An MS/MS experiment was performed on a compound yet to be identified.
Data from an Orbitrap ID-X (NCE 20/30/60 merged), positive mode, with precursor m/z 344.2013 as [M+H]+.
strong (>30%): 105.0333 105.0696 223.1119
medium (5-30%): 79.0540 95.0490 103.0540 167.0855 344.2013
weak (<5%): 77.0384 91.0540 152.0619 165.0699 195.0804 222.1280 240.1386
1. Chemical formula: C24H25NO
2. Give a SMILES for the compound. c1ccccc1C(C)N1CCC1C(O)(c1ccccc1)c1ccccc1
